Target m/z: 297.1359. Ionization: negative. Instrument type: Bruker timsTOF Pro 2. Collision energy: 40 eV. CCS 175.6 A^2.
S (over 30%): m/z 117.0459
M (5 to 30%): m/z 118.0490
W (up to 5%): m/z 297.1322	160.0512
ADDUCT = [M-H]-
NEUTRAL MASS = 298.1430
FORMULA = C16H18N4O2
FRAGMENTS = 117.0459 C7H5N2-
GROUPS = amide, lactam, pyridine
SMILES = N1C(=O)CCC(NC(=O)c2cc3cccnc3[nH]2)C1C1CC1
NAME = N-[(2S,3R)-2-cyclopropyl-6-oxopiperidin-3-yl]-1H-pyrrolo[2,3-b]pyridine-2-carboxamide
